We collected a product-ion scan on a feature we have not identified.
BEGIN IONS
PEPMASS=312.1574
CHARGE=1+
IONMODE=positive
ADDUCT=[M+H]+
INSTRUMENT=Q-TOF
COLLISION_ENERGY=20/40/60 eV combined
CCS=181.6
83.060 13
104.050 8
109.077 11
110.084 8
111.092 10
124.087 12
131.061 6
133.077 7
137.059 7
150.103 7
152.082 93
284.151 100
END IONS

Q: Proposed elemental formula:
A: C15H17N7O
Q: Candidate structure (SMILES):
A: Cc1nn(C)c(C)c1NC(=O)Cn1nnc(-c2ccccc2)n1
